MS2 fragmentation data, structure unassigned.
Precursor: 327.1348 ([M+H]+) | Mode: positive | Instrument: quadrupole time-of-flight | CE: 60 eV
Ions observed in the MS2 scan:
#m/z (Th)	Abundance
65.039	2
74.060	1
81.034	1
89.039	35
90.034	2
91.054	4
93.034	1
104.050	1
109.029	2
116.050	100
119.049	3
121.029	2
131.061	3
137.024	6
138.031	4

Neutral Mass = 326.1267
Precursor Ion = C18H19N2O4+
Fragments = 138.031 C7H6O3+; 137.024 C7H5O3+; 116.050 C8H6N+; 91.054 C7H7+; 89.039 C7H5+
Diagnostic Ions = 91.054 = benzyl/tropylium
Formula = C18H18N2O4
Rdbe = 11
Groups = alcohol; secondary amine; nitrile; benzene ring
Smiles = N#Cc1cccc(CNCC(O)COc2ccc3c(c2)OCO3)c1
Name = 3-({[3-(1,3-dioxaindan-5-yloxy)-2-hydroxypropyl]amino}methyl)benzonitrile
